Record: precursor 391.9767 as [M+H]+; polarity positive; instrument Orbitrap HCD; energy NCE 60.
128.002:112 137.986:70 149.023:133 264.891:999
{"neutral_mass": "390.9697", "formula": "C11H11ClIN5O", "smiles": "CCCn1nnc(NC(=O)c2cc(I)ccc2Cl)n1", "name": "2-chloro-5-iodo-N-(2-propyl-2H-tetrazol-5-yl)benzamide"}
